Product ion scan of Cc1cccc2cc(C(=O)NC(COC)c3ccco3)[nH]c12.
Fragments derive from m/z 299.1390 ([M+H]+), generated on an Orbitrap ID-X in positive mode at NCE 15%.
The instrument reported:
93.0334=2
95.0491=18
97.0647=3
125.0596=100
158.0600=5
175.0867=11
231.1130=4
250.0864=3
